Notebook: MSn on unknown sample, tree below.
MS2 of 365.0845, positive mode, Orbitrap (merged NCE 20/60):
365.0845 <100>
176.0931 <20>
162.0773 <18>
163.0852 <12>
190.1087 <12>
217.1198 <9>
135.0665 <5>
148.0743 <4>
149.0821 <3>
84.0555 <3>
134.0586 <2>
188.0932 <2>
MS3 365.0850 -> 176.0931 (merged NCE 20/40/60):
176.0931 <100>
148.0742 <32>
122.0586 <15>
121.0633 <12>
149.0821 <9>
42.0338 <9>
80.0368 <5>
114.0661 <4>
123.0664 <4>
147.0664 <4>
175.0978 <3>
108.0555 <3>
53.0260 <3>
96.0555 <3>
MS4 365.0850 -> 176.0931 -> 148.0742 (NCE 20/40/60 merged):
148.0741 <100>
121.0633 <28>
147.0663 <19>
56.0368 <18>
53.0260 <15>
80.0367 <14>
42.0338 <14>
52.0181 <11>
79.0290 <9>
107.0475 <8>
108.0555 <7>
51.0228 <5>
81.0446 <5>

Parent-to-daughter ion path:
C14H17N6O2S2+ -(C6H7NO2S2)-> C8H10N5+ -(CH2N)-> C7H8N4+
Q: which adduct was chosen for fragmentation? [M+H]+. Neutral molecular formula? C14H16N6O2S2. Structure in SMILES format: Cc1nnc2cc(N3CCN(S(=O)(=O)c4cccs4)CC3)cnn12. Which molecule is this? 1-{3-METHYL-[1,2,4]TRIAZOLO[4,3-B]PYRIDAZIN-7-YL}-4-(THIOPHENE-2-SULFONYL)PIPERAZINE.
